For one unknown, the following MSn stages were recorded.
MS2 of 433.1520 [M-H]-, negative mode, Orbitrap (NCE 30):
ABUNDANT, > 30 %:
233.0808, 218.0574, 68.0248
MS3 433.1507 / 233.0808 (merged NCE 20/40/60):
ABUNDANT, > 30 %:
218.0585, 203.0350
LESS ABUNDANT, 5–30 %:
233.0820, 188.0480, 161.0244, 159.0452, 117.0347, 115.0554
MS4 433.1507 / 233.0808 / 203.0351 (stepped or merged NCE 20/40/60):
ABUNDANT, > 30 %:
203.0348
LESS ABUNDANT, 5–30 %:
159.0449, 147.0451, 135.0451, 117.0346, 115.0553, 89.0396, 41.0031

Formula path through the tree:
C23H21N4O5-, minus C10H8N4O gives C13H13O4-, minus C2H6 gives C11H7O4-
1. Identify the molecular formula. C23H22N4O5
2. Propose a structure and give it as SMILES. c1cc(Cn2cncn2)ccc1NC(=O)Cc1c(C)c2c(OC)cc(OC)cc2oc1=O
